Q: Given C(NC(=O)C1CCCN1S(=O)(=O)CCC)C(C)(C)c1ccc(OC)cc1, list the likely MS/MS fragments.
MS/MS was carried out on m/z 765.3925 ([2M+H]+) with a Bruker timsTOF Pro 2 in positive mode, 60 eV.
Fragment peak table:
(70.065, 19)(C4H8N+) (121.064, 5)(C8H9O+) (121.068, 6) (163.112, 35)(C11H15O+) (176.075, 100)(C7H14NO2S+) (178.069, 4) (221.092, 5) (275.141, 16)(C12H23N2O3S+) (275.146, 4).
CCS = 274.6
